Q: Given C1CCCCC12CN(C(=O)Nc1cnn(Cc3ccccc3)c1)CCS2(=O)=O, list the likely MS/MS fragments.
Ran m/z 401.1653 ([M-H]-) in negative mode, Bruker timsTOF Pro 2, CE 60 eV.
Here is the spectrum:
FAINT: 144.0451, 110.0973
MODERATE: 107.0127, 63.9632
INTENSE: 81.0335
Ion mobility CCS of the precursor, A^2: 202.3
